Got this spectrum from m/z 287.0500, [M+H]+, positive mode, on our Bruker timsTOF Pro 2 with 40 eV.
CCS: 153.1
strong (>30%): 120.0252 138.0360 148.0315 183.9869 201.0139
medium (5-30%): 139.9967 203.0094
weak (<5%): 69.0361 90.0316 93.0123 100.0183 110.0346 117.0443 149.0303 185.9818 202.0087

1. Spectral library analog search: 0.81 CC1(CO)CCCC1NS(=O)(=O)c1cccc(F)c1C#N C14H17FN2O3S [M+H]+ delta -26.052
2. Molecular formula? C11H11FN2O4S
3. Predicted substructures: carboxylic acid, nitrile, sulfonamide, benzene ring, aryl fluoride
4. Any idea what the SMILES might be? S(=O)(=O)(NC(C)CC(=O)O)c1cccc(F)c1C#N
5. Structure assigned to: (3R)-3-(2-cyano-3-fluorobenzenesulfonamido)butanoic acid
